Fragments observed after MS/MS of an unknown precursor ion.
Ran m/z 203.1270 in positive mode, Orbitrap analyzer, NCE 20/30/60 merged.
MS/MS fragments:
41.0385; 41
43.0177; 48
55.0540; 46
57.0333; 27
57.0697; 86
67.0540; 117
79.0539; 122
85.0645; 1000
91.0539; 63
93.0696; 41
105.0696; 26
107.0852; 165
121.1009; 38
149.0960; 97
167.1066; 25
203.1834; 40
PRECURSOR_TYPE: [M+H]+. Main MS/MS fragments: 149.0960 C10H13O+; 107.0852 C8H11+; 85.0645 C5H9O+; 79.0539 C6H7+; 67.0540 C5H7+. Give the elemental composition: C10H18O4. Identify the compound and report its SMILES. CC(O)CCC(O)CC1CCC(=O)O1.
